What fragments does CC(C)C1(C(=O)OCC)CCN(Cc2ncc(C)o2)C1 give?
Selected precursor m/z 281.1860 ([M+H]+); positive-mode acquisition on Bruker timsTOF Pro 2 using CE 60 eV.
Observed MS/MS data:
m=81.070;h=100(C6H9+) m=127.076;h=61(C7H11O2+) m=79.054;h=49(C6H7+) m=109.065;h=33(C7H9O+)
m=112.112;h=26(C7H14N+) m=124.113;h=22(C8H14N+) m=96.044;h=21(C5H6NO+) m=82.065;h=20
m=83.086;h=18(C6H11+) m=70.065;h=12(C4H8N+) m=170.117;h=11(C9H16NO2+) m=110.060;h=10(C6H8NO+)
